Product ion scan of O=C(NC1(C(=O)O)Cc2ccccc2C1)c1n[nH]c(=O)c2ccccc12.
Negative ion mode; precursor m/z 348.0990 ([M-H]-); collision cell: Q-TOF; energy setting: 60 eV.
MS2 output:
127.0312  100% <C8H3N2-> / 130.0667  80% <C9H8N-> / 102.0349  68% / 115.0557  47% <C9H7-> / 173.0355  32% <C9H5N2O2-> / 145.0406  16% <C8H5N2O-> / 118.0302  14% / 173.0407  10% / 244.0720  4% <C12H10N3O3-> / 156.0453  3% <C10H6NO-> / 117.0459  3% <C7H5N2-> / 120.0450  2% / 131.0358  2%
